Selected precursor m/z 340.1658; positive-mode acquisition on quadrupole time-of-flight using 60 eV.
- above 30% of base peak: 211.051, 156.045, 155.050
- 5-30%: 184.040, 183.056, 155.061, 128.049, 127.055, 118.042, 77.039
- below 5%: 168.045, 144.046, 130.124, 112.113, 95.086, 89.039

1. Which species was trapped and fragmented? [M+H]+
2. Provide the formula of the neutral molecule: C19H21N3O3
3. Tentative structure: O=C(c1c[nH]nc1-c1cc2ccccc2o1)N1CCCCC(CO)C1
